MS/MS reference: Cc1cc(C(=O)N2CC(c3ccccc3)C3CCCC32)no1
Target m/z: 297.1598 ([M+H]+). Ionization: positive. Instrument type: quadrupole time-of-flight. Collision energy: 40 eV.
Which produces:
{"x": [67.055,91.055,96.045,105.070,110.024,115.055,117.071,118.067,119.073,127.052,128.058,129.070,139.051,143.086,146.060,171.118], "rel": [2,28,6,3,100,3,6,4,2,3,7,27,5,7,3,3]}
Collision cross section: 169.8
